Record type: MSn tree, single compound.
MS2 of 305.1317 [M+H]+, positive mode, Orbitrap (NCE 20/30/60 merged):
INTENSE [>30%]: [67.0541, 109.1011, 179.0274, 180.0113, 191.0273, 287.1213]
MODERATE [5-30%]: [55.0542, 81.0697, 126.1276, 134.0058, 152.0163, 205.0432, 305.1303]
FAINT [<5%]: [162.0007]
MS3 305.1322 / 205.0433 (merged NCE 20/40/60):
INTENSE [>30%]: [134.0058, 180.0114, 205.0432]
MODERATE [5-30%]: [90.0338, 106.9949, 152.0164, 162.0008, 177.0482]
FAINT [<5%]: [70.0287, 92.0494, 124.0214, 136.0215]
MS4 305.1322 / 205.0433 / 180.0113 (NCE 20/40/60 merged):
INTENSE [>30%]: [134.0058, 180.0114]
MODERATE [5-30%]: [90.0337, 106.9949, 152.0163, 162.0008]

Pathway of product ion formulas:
C16H21N2O2S+, minus C6H12O gives C10H9N2OS+
Give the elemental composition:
C16H20N2O2S
Elucidated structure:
O=C(NCC(O)C1CCCCC1)c1nc2ccccc2s1
